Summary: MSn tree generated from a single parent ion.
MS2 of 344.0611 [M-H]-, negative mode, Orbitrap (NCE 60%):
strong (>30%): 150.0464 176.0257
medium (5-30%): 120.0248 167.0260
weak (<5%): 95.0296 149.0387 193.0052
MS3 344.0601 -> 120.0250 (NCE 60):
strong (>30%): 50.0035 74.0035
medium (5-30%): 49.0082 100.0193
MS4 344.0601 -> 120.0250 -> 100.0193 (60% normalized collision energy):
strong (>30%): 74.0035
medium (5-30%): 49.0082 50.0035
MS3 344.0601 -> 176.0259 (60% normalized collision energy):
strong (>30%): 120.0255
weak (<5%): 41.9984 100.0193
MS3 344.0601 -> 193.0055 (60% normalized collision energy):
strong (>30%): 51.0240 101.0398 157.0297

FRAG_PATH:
C17H12ClFN3O2- -(C10H9ClN2O2)-> C7H3FN- -(FH)-> C7H2N-
C17H12ClFN3O2- -(C7H6FN3)-> C10H6ClO2-
- What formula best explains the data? C17H13ClFN3O2
- Inferred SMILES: O=C(Nc1n[nH]c2ccc(F)cc12)C1CCOc2ccc(Cl)cc21
